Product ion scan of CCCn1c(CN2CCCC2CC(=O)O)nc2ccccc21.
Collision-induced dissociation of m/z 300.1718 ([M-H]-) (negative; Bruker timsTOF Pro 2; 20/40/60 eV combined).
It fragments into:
117.0459 : 100
130.0535 : 5
131.0611 : 3
159.0928 : 21
214.1352 : 16
282.1614 : 3
300.1720 : 53
Collision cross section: 174.5
